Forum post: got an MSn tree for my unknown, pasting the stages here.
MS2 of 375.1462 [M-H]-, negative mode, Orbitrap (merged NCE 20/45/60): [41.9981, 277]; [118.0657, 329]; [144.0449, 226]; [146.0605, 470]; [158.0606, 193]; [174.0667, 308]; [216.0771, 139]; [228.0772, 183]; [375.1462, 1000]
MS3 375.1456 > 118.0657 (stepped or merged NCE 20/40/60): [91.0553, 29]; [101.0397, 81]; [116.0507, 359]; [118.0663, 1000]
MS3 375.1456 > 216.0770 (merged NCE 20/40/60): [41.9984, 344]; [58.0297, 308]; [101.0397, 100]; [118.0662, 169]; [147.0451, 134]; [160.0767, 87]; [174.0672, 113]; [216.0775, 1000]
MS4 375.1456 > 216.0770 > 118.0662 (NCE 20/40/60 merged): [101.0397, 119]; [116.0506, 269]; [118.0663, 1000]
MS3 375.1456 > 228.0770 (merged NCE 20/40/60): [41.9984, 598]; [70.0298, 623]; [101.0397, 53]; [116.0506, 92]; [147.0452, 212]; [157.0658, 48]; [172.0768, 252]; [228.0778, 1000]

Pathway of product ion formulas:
C21H19N4O3- -(C13H11N3O3)-> C8H8N-
C21H19N4O3- -(C10H9NO)-> C11H10N3O2- -(C3H2N2O2)-> C8H8N-
C21H19N4O3- -(C9H9NO)-> C12H10N3O2-
Formula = C21H20N4O3
Name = 3-(2-oxo-1,2,3,4-tetrahydroquinolin-3-yl)-N-(3-oxo-5-phenyl-2,3-dihydro-1H-pyrazol-4-yl)propanamide
Smiles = O=C(CCC1Cc2ccccc2NC1=O)Nc1c(-c2ccccc2)[nH][nH]c1=O
